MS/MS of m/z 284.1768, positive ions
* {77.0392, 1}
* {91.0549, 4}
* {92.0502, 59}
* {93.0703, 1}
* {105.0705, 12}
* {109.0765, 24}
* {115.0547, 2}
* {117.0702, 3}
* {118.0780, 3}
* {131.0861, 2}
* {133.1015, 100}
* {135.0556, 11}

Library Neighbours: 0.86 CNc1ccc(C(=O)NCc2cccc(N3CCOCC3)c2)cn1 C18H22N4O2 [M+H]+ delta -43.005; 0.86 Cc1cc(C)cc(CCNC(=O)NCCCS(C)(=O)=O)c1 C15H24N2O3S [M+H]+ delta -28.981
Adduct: [M+H]+
Candidate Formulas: C14H22FN3O2 (-0.3 ppm), C17H21N3O (+3.7 ppm), C12H27FNO3P (-6.1 ppm); 14 CHNOPSFCl formulas within 10 ppm
Formula: C17H21N3O
Smiles: C(NC(=O)NCc1ccccn1)c1c(C)cc(C)cc1C
Instrument: Bruker timsTOF Pro 2
Collision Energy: 40 eV
Ccs: 171.5
